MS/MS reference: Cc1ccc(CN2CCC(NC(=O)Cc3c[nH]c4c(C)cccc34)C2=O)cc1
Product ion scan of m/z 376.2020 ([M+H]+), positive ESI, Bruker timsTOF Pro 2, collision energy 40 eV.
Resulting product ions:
248.1440:3, 205.1342:4, 172.0764:5, 144.0812:100, 134.0970:2
105.0705:50
CCS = 196.2
